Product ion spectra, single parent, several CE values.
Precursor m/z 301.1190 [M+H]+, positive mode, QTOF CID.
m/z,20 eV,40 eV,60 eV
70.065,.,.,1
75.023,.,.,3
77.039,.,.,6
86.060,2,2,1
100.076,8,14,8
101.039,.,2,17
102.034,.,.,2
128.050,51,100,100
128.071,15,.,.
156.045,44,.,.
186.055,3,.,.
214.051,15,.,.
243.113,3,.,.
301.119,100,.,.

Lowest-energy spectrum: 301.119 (C16H17N2O4+) on top. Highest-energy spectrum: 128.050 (C9H6N+) on top.
fragments: 214.051 C12H8NO3+; 156.045 C10H6NO+; 128.071 C6H10NO2+; 128.050 C9H6N+; 100.076 C5H10NO+
formula: C16H16N2O4
smiles: O=C(OCC(=O)N1CCOCC1)c1ccc2ccccc2n1
